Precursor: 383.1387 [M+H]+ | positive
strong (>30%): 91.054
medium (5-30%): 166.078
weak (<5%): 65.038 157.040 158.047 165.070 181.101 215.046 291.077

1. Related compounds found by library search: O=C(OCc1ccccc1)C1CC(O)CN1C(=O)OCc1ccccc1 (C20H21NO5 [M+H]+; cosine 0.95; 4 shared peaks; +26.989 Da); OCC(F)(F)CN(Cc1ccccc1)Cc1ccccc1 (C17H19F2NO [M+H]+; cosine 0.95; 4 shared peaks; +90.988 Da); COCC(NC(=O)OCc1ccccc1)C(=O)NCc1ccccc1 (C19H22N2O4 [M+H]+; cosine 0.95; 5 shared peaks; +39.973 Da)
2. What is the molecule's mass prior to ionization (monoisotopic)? 382.1317
3. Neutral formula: C24H18N2O3
4. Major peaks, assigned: 91.054 C7H7+
5. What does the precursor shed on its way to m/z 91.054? C17H12N2O3
6. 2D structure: N#Cc1c[nH]c2cc(OCc3ccccc3)c(OCc3ccccc3)cc2c1=O
7. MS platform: Orbitrap ID-X
8. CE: 60% (normalized)
